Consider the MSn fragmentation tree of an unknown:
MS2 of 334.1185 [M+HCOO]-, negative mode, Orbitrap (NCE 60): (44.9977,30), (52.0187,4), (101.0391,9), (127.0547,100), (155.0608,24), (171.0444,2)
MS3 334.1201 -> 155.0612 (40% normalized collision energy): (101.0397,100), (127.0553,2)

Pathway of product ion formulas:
C19H16N3O3- -(C9H9NO3)-> C10H7N2-
{"formula": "C18H15N3O", "smiles": "O=C(NCc1ccccc1)c1cnnc(-c2ccccc2)c1"}
